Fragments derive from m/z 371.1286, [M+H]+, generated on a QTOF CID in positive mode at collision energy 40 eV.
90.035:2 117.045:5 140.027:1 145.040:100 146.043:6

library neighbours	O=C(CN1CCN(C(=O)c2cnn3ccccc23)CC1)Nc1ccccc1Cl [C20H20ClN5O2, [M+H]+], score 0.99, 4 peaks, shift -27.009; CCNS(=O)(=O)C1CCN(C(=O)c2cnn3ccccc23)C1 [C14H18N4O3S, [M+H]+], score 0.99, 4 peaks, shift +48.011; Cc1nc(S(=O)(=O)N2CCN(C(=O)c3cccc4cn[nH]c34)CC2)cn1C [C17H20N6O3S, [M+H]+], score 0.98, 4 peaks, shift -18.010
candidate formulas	C12H19ClN10S (+2.7 ppm), C19H19ClN4O2 (+4.5 ppm), C10H22ClF3N4O5 (-4.8 ppm), C24H19ClN2 (-6.4 ppm), C19H16F2N4O2 (-7.6 ppm); 120 CHNOPSFCl formulas within 10 ppm
formula	C19H19ClN4O2
fragments	145.040 C8H5N2O+, 117.045 C7H5N2+
name	N-{3-chloro-4-[(morpholin-4-yl)methyl]phenyl}-1H-indazole-7-carboxamide
smiles	O=C(Nc1ccc(CN2CCOCC2)c(Cl)c1)c1cccc2cn[nH]c12
